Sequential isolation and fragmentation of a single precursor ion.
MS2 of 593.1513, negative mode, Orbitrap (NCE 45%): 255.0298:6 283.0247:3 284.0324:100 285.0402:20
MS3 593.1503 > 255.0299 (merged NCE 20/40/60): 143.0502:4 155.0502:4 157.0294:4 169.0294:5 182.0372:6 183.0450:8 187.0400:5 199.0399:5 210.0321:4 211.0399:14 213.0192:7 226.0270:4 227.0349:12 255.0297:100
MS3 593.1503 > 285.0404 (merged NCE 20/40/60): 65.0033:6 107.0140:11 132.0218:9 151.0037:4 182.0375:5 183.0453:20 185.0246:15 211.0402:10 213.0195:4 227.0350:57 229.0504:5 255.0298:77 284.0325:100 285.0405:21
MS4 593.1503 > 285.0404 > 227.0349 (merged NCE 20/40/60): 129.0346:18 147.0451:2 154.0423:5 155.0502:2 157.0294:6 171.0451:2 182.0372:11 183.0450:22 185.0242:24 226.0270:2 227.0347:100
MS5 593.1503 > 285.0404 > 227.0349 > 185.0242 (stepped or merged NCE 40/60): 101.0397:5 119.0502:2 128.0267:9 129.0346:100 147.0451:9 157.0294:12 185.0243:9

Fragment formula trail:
C27H29O15- -(C13H22O10)-> C14H7O5-
C27H29O15- -(C12H20O9)-> C15H9O6- -(C2H2O2)-> C13H7O4- -(C2H2O)-> C11H5O3-
Question: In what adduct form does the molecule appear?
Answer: [M-H]-
Question: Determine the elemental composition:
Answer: C27H30O15
Question: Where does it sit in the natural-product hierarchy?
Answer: Shikimates and Phenylpropanoids / Flavonoids
Question: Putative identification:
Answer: Kaempferol-3-O-glucosyl(1-2)rhamnoside
Question: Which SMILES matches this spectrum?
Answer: CC1OC(Oc2c(-c3ccc(O)cc3)oc3cc(O)cc(O)c3c2=O)C(OC2OC(CO)C(O)C(O)C2O)C(O)C1O
